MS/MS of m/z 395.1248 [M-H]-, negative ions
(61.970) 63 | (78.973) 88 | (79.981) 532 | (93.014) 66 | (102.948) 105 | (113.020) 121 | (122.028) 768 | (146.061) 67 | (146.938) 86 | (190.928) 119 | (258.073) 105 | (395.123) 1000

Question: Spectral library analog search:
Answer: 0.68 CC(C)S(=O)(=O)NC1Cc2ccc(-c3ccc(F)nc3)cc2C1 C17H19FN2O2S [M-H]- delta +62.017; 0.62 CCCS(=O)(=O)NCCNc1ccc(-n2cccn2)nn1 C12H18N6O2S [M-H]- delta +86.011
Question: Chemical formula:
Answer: C19H22F2N2O3S
Question: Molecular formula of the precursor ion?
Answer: C19H21F2N2O3S-
Question: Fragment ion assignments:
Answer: 122.028 C3H8NO2S-; 113.020 C6H3F2-; 79.981 H2NO2S-
Question: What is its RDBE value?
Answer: 9
Question: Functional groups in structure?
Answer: amide; sulfonamide; benzene ring; aryl fluoride
Question: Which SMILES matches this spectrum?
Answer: CC(CNS(=O)(=O)C(C)C)c1ccc(NC(=O)c2cc(F)cc(F)c2)cc1
Question: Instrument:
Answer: Orbitrap ID-X
Question: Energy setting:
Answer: stepped or merged NCE 20/45/60
